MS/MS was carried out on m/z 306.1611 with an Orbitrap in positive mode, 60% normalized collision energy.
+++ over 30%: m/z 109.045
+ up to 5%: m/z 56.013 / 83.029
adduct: [M+H]+
formula: C16H20FN3O2
fragments: 109.045 C7H6F+
diagnostic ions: 109.045 = fluorobenzyl
smiles: CCC(C)Cc1nc(CC(=O)NCc2ccccc2F)no1
